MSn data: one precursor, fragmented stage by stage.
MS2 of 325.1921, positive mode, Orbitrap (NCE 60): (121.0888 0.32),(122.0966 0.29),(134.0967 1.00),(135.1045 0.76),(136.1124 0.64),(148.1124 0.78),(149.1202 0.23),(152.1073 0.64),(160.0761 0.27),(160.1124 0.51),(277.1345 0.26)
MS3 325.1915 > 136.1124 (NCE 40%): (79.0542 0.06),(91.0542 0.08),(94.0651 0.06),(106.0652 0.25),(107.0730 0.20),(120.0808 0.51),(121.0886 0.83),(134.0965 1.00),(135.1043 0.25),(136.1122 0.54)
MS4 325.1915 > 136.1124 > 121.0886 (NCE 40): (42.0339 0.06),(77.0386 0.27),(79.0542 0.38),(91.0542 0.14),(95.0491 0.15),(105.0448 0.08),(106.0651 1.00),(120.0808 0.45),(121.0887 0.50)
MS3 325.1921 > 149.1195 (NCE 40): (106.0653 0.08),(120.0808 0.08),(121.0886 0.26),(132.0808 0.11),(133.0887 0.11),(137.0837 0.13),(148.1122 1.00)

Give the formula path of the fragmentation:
C20H25N2O2+ -(C11H11NO2)-> C9H14N+ -(CH3)-> C8H11N+
C20H25N2O2+ -(C10H10NO2)-> C10H15N+
1. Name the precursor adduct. [M]+
2. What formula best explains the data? C20H25N2O2+
3. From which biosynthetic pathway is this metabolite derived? Alkaloids / Tryptophan alkaloids
4. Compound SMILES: CC=C1C[N+]2(C)C3CC1C(CO)C2Cc1c3[nH]c2ccc(O)cc12
5. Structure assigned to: Spegatrine
6. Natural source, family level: Apocynaceae
